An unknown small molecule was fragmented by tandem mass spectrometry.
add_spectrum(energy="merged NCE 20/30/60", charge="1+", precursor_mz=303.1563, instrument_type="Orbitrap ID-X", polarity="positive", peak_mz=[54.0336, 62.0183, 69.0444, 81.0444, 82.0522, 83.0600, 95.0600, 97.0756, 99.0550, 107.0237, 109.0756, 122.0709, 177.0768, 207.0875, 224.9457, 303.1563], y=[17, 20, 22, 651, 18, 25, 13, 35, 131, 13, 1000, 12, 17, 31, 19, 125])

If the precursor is [M+H]+, then M = 303.1563 - 1.0073 = 302.1490 Da.
Candidates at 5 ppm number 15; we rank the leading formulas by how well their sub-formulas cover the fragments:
C14H18N6O2 -0.3 ppm, 98%
C14H26N2OS2 +1.2 ppm, 98%
C11H19FN6O3 -4.1 ppm, 96%
C13H22N2O6 +4.1 ppm, 95%
C9H19ClN10 +2.5 ppm, 91%
Rather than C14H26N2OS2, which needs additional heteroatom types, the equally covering C14H18N6O2 is selected (-0.3 ppm, RDBE 9).
Working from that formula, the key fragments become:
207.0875 C9H11N4O2+, loss of C5H8N2
109.0756 C6H9N2+, loss of C8H10N4O2
97.0756 C5H9N2+, loss of C9H10N4O2
81.0444 C4H5N2+, loss of C10H14N4O2
Match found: C14H18N6O2 / CCn1nccc1CN(CCO)c1ncnc2onc(C)c12
